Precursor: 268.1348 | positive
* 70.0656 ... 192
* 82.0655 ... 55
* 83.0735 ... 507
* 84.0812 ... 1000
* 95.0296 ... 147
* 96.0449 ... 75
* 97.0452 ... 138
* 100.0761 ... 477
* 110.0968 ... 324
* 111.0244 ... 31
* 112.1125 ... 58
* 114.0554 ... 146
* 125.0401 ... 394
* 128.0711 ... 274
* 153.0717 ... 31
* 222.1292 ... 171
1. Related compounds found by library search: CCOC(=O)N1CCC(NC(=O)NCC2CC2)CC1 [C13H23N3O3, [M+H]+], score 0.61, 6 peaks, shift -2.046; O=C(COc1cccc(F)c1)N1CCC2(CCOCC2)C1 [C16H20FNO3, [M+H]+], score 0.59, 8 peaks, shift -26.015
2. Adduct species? [M+H]+
3. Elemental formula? C14H18FNO3
4. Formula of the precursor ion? C14H19FNO3+
5. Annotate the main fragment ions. 125.0401 C7H6FO+, 110.0968 C7H12N+, 100.0761 C5H10NO+, 84.0812 C5H10N+, 83.0735 C5H9N+
6. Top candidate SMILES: O=C(O)C1CCCN1CCCOc1ccc(F)cc1
7. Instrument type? Bruker timsTOF Pro 2
8. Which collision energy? 40 eV
9. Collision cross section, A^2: 160.6
